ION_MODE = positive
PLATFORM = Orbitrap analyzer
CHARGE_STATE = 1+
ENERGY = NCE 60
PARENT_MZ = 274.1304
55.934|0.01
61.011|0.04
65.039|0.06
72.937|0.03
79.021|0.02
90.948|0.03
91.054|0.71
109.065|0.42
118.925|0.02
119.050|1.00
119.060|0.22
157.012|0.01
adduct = [M+H]+
candidate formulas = C13H15N5O2 (+2.0 ppm), C10H16FN5O3 (-2.2 ppm), C11H20N3O3P (-4.0 ppm), C12H20ClN3O2 (-4.7 ppm); 9 CHNOPSFCl formulas within 5 ppm
formula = C13H15N5O2
fragments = 119.050 C8H7O+; 91.054 C7H7+
groups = amide, benzene ring, morpholine
smiles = c1cc(C)ccc1C(=O)N1CCOC(c2nn[nH]n2)C1
